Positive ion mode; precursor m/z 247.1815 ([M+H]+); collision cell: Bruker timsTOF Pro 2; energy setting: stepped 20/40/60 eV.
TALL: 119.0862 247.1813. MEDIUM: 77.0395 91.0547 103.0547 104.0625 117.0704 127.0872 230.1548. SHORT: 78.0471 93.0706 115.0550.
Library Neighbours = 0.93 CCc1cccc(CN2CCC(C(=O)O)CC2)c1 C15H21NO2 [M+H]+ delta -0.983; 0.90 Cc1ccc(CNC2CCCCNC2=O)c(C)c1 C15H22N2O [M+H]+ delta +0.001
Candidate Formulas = C13H27O2P (-2.6 ppm), C15H22N2O (+4.1 ppm), C12H26N2OS (-9.6 ppm); 5 CHNOPSFCl formulas within 10 ppm
Formula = C15H22N2O
Fragments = 230.1548 C15H20NO+, 119.0862 C9H11+, 104.0625 C8H8+, 103.0547 C8H7+, 91.0547 C7H7+
Neutral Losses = H3N (ammonia) to 230.1548
Diagnostic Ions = 91.0547 = benzyl/tropylium, 77.0395 = phenyl
Groups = amide, tertiary amine, benzene ring, pyrrolidine
Smiles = CCc1cccc(CN2CC(C)C(C(N)=O)C2)c1
